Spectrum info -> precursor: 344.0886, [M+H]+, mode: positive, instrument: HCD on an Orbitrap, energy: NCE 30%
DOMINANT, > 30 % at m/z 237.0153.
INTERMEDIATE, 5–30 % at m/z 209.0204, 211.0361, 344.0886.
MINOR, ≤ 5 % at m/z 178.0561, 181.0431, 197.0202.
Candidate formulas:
C17H17N3OS2 (+0.1 ppm), C10H19Cl2N5O4 (-0.3 ppm), C14H15F2N3O3S (+3.2 ppm), C19H18ClNOS (+4.5 ppm), C10H14FN9S2 (+4.6 ppm); 42 CHNOPSFCl formulas within 5 ppm
State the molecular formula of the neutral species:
C17H17N3OS2
What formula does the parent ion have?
C17H18N3OS2+
What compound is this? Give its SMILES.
Cc1ccccc1NC(=O)CSc1ncnc2sc(C)c(C)c12
